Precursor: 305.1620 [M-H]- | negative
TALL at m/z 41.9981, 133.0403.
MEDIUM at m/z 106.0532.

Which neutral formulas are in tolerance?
C15H22N4O3 (+0.3 ppm), C10H23ClN8O (+3.1 ppm), C12H23FN4O4 (-3.5 ppm), C10H22F4N4O2 (+4.5 ppm), C14H26O7 (+4.6 ppm); 8 CHNOPSFCl formulas within 5 ppm
Candidate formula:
C15H22N4O3
Exercise: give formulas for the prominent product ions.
133.0403 C7H5N2O-; 106.0532 C6H6N2-; 41.9981 CNO-
Determine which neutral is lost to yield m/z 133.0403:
C8H16N2O2
Which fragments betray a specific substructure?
41.9981 = cyanate
Enter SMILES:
CNC1(CNC(=O)Nc2cccc(NC(=O)OC)c2)CCC1
Instrument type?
Orbitrap ID-X
Collision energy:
NCE 60
